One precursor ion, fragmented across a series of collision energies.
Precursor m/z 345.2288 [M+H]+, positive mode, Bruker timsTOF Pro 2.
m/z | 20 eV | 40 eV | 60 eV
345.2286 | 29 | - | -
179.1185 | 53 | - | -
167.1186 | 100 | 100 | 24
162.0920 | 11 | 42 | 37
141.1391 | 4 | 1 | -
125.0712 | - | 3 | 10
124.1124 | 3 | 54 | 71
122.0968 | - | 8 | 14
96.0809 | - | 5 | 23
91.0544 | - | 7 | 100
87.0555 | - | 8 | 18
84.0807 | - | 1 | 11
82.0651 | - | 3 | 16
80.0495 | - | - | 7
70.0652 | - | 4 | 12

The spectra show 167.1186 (C9H15N2O+) as the strongest signal at low energy, with 91.0544 (C7H7+) taking its place at high energy.
1. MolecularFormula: C19H28N4O2
2. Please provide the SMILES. O=C(Cc1ccccc1)NCCNC(=O)NC1CCN(C2CC2)CC1
